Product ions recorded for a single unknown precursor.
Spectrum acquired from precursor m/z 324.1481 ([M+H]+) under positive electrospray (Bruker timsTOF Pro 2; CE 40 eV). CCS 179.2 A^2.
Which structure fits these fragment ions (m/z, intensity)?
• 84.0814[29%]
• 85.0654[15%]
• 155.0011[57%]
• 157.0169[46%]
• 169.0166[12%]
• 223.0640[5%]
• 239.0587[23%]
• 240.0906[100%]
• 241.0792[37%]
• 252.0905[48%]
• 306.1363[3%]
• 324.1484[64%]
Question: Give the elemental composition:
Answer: C16H22ClN3O2
Question: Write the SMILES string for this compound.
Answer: O=C(c1cnc(NCC2CCCO2)c(Cl)c1)N1CCCCC1
